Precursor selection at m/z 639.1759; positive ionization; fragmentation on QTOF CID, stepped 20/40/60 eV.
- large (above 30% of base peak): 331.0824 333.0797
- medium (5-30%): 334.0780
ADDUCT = [2M+Na]+
NEUTRAL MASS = 308.0928
FORMULA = C15H17ClN2O3
